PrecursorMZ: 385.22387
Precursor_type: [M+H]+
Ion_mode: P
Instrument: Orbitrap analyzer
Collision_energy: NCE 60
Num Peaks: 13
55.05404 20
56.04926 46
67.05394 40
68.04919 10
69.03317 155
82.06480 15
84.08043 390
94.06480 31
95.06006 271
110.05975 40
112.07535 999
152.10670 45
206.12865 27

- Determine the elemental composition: C21H28N4O3
- What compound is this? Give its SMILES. C1CN(C(=O)C2CC2)CCC1C(=O)N1CCC(C(=O)Nc2ccccn2)CC1
